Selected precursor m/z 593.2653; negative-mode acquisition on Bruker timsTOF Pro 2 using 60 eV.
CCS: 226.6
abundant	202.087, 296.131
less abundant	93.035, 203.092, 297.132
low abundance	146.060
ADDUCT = [2M-H]-
NEUTRAL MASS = 297.1365
FORMULA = C18H19NO3
GROUPS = amide; phenol; benzene ring; pyrrolidine
SMILES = Cc1ccc(C(=O)N2CCC(Oc3ccccc3)C2)cc1O
